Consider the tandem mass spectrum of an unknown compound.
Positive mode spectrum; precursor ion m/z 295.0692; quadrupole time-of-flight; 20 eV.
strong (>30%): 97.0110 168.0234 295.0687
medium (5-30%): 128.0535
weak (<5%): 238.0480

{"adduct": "[M+H]+", "neutral_mass": "294.0609", "fragments": "168.0234 C6H6N3OS+; 128.0535 C6H10NS+; 97.0110 C5H5S+", "formula": "C12H14N4OS2", "smiles": "CN(Cc1cccs1)C(=O)Nc1nnc(C2CC2)s1"}
